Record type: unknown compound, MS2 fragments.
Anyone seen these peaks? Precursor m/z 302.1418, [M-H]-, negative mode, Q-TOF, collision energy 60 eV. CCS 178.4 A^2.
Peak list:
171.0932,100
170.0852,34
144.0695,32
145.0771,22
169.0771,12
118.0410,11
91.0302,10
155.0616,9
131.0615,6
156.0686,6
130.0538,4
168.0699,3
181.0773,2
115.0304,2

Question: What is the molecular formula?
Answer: C18H17N5
Question: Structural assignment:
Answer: Cc1ccc2[nH]c(C3CCCN3c3ccc(C#N)cn3)nc2c1
